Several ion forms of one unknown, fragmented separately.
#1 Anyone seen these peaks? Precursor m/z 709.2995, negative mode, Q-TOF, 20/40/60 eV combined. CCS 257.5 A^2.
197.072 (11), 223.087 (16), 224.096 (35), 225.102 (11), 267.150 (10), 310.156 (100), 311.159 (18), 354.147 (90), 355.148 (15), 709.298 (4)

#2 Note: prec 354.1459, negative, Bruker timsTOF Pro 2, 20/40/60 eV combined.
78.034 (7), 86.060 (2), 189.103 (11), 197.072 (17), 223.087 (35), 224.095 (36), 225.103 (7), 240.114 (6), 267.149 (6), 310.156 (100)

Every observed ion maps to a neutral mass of 355.1534 from 709.2995 as [2M-H]-, 355.1532 from 354.1459 as [M-H]-.
{"formula": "C19H21N3O4", "fragments": "from the [2M-H]- precursor, 354.147 C19H20N3O4-; 310.156 C18H20N3O2-; 223.087 C14H11N2O-; 197.072 C12H9N2O-", "smiles": "CC(NC(=O)C(C)(C)C(=O)O)c1ccc(NC(=O)c2ccncc2)cc1"}
